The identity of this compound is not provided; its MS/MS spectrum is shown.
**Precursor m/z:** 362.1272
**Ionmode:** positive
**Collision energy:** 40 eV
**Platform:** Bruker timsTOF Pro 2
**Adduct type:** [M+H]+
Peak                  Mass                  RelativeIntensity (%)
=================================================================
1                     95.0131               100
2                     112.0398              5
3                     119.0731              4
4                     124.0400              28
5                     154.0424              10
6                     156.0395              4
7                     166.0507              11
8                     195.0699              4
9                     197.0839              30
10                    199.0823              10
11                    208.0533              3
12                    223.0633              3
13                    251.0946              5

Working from [M+H]+: M = 362.1272 - 1.0073 = 361.1199 Da.
Elemental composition C18H20ClN3O3 (+1.7 ppm, RDBE 10), picked from 88 formulas within 10 ppm.
Observed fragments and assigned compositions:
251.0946 C13H16ClN2O+, loss of C5H5NO2
197.0839 C10H14ClN2+, loss of C8H7NO3
166.0507 C8H8NO3+, loss of C10H13ClN2
154.0424 C8H9ClN+, loss of C10H12N2O3
124.0400 C6H6NO2+, loss of C12H15ClN2O
112.0398 C5H6NO2+, loss of C13H15ClN2O
95.0131 C5H3O2+, loss of C13H18ClN3O
Match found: C18H20ClN3O3 / O=C(NCCC(=O)N1CCN(c2ccc(Cl)cc2)CC1)c1ccoc1
